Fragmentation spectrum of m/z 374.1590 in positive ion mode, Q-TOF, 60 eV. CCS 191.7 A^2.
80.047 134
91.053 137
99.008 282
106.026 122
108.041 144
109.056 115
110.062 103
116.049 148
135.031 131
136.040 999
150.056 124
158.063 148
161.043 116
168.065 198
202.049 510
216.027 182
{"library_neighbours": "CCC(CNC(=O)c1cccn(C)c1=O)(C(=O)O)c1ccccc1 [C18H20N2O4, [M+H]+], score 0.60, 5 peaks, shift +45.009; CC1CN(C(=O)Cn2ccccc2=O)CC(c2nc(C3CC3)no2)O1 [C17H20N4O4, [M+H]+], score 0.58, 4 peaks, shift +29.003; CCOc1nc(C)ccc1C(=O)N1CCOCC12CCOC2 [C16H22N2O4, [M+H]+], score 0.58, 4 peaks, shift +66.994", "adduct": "[M+H]+", "formula": "C20H23NO6", "precursor_ion": "C20H24NO6+", "name": "3-{[5-(methoxycarbonyl)-2-(propan-2-yloxy)phenyl]carbamoyl}bicyclo[2.2.1]hept-5-ene-2-carboxylic acid", "smiles": "COC(=O)c1ccc(OC(C)C)c(NC(=O)C2C3C=CC(C3)C2C(=O)O)c1"}
